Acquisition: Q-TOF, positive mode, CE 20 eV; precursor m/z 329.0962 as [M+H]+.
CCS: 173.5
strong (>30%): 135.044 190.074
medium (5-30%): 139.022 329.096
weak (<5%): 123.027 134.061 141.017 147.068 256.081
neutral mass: 328.0882
precursor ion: C17H17N2O3S+
fragments: 190.074 C10H10N2O2+; 139.022 C7H7OS+
formula: C17H16N2O3S
rdbe: 11
groups: methoxy; benzene ring
smiles: COc1ccc(-c2nc(CS(=O)c3cccc(C)c3)no2)cc1
